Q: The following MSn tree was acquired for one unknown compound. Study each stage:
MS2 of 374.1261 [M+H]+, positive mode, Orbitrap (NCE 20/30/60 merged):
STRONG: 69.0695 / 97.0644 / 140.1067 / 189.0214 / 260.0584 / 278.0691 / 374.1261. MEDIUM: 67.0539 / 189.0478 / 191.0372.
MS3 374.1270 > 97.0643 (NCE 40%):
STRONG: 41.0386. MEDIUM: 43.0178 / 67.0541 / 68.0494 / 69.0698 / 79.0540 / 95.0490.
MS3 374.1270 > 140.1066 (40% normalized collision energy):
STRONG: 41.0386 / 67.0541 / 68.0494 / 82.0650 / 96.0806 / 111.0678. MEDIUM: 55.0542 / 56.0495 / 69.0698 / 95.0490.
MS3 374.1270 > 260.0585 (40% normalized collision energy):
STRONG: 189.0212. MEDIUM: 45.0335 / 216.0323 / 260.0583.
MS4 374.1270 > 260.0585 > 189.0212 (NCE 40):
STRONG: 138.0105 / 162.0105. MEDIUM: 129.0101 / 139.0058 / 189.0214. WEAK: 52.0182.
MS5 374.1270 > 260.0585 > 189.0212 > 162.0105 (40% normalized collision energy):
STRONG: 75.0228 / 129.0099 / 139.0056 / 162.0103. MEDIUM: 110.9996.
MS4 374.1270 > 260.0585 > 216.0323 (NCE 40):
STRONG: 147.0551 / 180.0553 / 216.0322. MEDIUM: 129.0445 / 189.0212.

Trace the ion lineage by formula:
C19H21ClN3O3+ -(C13H12ClN3O2)-> C6H9O+
C19H21ClN3O3+ -(C11H7ClN2O2)-> C8H14NO+
C19H21ClN3O3+ -(C6H10O2)-> C13H11ClN3O+ -(C3H5NO)-> C10H6ClN2+ -(CHN)-> C9H5ClN+
C19H21ClN3O3+ -(C6H10O2)-> C13H11ClN3O+ -(C2H4O)-> C11H7ClN3+
Q: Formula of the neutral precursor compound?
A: C19H20ClN3O3
Q: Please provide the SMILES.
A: O=C(c1ccnc(-c2ccc(Cl)cc2)n1)N1CCOC2(CCOCC2)C1
